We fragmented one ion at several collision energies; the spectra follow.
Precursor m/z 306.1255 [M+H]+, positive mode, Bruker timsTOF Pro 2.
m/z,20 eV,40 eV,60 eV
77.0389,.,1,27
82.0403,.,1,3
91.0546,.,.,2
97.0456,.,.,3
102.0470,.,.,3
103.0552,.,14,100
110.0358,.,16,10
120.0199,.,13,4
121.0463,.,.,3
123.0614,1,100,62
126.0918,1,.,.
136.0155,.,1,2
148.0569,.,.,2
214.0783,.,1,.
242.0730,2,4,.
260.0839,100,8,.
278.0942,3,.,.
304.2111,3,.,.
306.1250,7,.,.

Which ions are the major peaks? 260.0839 C13H11FN3O2+; 123.0614 C8H8F+; 77.0389 C6H5+
Empirical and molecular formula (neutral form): C15H16FN3O3
Write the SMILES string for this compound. CCOC(=O)c1cc(NC(=O)C(C)c2cccc(F)c2)[nH]n1
